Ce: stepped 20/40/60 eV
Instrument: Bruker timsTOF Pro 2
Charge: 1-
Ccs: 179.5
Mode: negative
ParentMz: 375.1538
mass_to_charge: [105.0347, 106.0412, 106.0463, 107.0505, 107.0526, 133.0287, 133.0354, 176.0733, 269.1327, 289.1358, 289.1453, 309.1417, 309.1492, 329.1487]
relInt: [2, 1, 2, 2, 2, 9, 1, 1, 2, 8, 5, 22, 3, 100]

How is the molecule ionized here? [M+HCOO]-
Neutral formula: C16H21F3N2O2
Structure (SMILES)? C1CN(C(=O)Cc2cccc(O)c2)C(C)(C)CN1CC(F)(F)F
